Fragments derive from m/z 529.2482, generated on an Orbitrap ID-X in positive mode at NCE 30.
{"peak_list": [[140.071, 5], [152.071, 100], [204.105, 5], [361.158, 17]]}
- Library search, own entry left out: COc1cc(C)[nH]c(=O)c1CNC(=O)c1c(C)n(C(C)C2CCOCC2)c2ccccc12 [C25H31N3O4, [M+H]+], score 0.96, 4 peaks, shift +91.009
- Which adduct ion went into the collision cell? [M+H]+
- Possible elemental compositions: C27H36N4O5S (+0.5 ppm), C22H31F3N8O4 (-2.1 ppm), C20H40ClF3N2O8 (-3.0 ppm), C25H33ClF4N6 (+3.4 ppm); 164 CHNOPSFCl formulas within 5 ppm
- Assigned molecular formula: C27H36N4O5S
- What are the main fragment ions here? 361.158 C19H25N2O3S+, 204.105 C9H18NO2S+, 152.071 C8H10NO2+
- Class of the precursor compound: Organoheterocyclic compounds > Indoles and derivatives > Indolecarboxylic acids and derivatives
- Enter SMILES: CCS(=O)(=O)N1CCC(C(C)n2c(C)c(C(=O)NCc3c(OC)cc(C)[nH]c3=O)c3ccccc32)CC1
